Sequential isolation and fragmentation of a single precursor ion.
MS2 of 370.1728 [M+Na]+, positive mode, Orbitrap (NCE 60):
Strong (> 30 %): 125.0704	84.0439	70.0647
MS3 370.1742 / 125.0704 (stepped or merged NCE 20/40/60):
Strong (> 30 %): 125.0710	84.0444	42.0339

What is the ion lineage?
C18H25N3NaO4+, minus C12H16NNaO3 gives C6H9N2O+
Which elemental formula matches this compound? C18H25N3O4. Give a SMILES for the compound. CN(C)C(=O)N1CCC(CNC(=O)c2cccc3c2OCCO3)CC1.
